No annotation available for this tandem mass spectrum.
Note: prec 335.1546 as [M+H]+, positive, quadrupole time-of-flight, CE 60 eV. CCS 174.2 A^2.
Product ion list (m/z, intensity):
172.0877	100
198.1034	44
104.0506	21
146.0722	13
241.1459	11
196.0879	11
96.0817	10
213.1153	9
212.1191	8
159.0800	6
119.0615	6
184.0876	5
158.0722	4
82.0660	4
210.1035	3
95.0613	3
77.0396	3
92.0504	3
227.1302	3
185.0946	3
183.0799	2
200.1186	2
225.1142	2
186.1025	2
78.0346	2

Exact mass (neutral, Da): 334.1463
Give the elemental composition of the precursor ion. C16H23N4O2S+
Fragment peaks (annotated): 198.1034 C12H12N3+; 172.0877 C10H10N3+; 146.0722 C8H8N3+
Which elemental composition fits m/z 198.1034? C12H12N3+
Precursor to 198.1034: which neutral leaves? C4H11NO2S
Elemental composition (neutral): C16H22N4O2S
DBE: 8
Anyone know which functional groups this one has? tertiary amine, benzene ring, piperidine
Structure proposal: c1ccc(-c2nc(C3CCCN(CCS(C)(=O)=O)C3)n[nH]2)cc1
